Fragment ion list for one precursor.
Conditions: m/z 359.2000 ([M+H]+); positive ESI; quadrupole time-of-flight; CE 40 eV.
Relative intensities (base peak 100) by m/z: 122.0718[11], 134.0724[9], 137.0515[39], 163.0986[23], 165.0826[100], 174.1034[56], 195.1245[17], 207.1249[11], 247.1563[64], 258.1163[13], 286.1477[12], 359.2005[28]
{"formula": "C18H23FN6O", "groups": "amide, pyridine, pyrrolidine, pyrimidine, aryl fluoride", "smiles": "Cc1nc(C(=O)N(C)C)nc(N2CCC(Nc3ncccc3F)C2)c1C"}
